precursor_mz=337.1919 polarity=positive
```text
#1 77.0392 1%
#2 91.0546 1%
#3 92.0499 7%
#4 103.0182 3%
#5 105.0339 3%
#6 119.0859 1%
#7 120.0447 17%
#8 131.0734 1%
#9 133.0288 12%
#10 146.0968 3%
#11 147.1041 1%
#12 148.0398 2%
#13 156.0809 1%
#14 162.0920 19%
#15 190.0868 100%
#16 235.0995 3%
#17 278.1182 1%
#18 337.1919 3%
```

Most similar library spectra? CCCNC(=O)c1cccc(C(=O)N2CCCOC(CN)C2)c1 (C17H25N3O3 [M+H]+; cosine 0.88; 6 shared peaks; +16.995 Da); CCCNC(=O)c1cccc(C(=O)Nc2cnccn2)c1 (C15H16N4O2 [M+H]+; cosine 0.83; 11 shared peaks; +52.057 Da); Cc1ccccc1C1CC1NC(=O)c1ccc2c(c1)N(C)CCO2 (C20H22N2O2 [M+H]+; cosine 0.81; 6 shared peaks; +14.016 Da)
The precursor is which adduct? [M+H]+
How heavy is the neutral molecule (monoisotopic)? 336.1838
Formula: C21H24N2O2
Can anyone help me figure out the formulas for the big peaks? 190.0868 C11H12NO2+; 162.0920 C10H12NO+; 133.0288 C8H5O2+; 120.0447 C7H6NO+; 92.0499 C6H6N+
Marker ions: 105.0339 = benzoyl
Structural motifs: amide; benzene ring
Annotated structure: CCCNC(=O)c1cccc(C(=O)N2CCc3cc(C)c(C)cc32)c1
Instrument: Bruker timsTOF Pro 2
Collision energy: 40 eV
CCS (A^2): 192.0
